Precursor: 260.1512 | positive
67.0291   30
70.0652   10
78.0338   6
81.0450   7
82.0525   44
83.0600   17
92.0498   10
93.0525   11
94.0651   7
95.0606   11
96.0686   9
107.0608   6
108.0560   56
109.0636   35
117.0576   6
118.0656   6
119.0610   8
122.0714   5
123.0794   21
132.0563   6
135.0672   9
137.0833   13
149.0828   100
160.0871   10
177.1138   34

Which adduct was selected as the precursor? [M+H]+
Formula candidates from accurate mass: C10H18FN5O2 (-2.0 ppm), C13H17N5O (+2.4 ppm), C13H25NS2 (+4.2 ppm), C7H19F2N5O3 (-6.5 ppm), C8H17F4N5 (+7.4 ppm); 8 CHNOPSFCl formulas within 10 ppm
What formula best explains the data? C13H17N5O
Proposed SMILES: Cc1cc(N2CCCC2c2cc(C)on2)nc(N)n1
Instrument: Bruker timsTOF Pro 2
Which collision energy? 60 eV
CCS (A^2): 160.8
